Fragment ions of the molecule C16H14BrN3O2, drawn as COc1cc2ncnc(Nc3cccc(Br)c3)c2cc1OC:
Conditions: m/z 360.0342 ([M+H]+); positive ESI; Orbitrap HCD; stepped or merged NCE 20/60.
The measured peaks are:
40.005 0.025
190.061 0.049
235.075 0.022
235.110 0.026
236.082 0.106
237.089 0.064
250.097 0.029
264.077 0.200
265.084 0.183
266.092 0.029
280.108 0.087
285.998 0.050
297.998 0.027
299.005 0.047
313.993 0.038
315.000 0.050
316.008 0.191
344.003 0.518
345.012 0.029
360.034 1.000
